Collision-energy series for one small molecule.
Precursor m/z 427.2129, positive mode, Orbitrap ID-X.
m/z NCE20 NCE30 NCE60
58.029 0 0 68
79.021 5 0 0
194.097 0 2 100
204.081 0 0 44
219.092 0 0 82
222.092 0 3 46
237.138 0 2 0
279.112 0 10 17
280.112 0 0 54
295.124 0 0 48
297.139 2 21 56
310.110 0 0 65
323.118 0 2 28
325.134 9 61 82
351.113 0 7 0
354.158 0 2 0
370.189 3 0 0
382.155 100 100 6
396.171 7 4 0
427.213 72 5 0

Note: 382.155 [C24H20N3O2+] is the top peak at low CE, replaced by 194.097 [C14H12N+] once the energy is high.
adduct	[M+H]+
fragments	382.155 C24H20N3O2+; 325.134 C22H17N2O+; 323.118 C22H15N2O+; 310.110 C21H14N2O+; 297.139 C21H17N2+; 295.124 C21H15N2+; 219.092 C15H11N2+; 204.081 C15H10N+
formula	C26H26N4O2
smiles	CNC(=O)c1ccc2c(C(=Nc3cccc(CN(C)C)c3)c3ccccc3)c(O)[nH]c2c1
name	MEK inhibitor
